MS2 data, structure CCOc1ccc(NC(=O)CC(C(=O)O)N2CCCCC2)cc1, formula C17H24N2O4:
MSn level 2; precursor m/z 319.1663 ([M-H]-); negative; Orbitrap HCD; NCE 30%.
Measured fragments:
MZ <- c(161.0473, 182.0813, 190.0862, 234.0759, 246.1362, 275.1753, 301.1546, 319.1651)
I <- c(80, 3, 56, 100, 8, 5, 4, 8)
